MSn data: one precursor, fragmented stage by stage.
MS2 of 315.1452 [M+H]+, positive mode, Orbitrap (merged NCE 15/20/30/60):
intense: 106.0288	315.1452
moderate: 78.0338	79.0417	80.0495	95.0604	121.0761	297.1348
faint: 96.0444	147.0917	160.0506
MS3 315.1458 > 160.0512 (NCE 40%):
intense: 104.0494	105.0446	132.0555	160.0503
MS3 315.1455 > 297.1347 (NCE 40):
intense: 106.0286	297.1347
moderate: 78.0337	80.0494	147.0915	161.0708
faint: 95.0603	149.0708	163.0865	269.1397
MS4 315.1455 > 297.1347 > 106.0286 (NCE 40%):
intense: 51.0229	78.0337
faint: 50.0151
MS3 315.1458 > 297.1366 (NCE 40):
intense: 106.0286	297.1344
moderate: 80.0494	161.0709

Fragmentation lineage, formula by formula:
C16H19N4O3+ -(H2O)-> C16H17N4O2+ -(C10H13N3O)-> C6H4NO+
- State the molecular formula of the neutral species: C16H18N4O3
- Structure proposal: Cn1cc(C2CC(C(=O)O)CN(C(=O)c3ccncc3)C2)cn1
